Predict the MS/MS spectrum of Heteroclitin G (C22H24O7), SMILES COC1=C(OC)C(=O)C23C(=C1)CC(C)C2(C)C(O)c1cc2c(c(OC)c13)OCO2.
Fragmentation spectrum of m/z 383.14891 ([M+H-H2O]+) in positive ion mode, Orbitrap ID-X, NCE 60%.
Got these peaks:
m/z, Relative
165.05469, 15
211.07523, 5
212.08383, 6
227.07075, 42
237.05529, 18
239.07089, 7
240.07919, 7
252.07809, 6
255.06590, 85
265.05031, 13
269.08197, 23
271.06089, 23
279.10260, 7
280.07420, 17
283.06121, 63
298.08472, 100
309.07646, 13
311.05603, 14
313.10884, 10
326.07975, 8
